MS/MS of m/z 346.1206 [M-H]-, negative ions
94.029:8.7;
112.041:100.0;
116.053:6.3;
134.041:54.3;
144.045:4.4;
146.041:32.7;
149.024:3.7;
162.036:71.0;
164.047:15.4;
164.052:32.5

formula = C17H18FN3O4
smiles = c12ccc(F)cc1NC(=O)CC2C(=O)NCCN1C(=O)CCCC1=O
instrument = Bruker timsTOF Pro 2
collision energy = 60 eV
ccs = 182.9
